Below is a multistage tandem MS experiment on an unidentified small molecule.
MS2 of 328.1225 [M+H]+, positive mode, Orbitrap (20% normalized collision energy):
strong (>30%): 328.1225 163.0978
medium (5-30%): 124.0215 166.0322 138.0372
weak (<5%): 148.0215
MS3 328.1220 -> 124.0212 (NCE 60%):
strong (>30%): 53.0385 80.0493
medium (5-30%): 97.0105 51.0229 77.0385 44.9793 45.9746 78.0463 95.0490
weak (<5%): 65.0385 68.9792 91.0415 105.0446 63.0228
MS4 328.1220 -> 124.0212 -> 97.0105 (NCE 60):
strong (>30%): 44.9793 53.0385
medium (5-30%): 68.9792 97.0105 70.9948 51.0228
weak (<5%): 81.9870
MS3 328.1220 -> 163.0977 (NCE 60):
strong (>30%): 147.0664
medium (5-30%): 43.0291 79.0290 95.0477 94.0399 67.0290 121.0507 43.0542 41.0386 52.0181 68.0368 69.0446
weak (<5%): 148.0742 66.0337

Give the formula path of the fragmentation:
C16H18N5OS+ -(C8H7NOS)-> C8H11N4+
{"formula": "C16H17N5OS", "smiles": "CC(C)c1nnc2ccc(SCC(=O)Nc3ccccc3)nn12"}
